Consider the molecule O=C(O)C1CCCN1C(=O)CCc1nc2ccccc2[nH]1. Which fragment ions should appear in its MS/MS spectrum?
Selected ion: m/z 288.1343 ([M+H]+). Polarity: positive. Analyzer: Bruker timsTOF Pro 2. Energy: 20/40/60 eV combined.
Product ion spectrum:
#M/Z	relative abundance
70.065	0.04
77.038	0.03
92.050	0.07
104.050	0.06
116.071	0.08
131.061	0.66
145.077	0.27
173.071	1.00
191.082	0.09
288.134	0.36
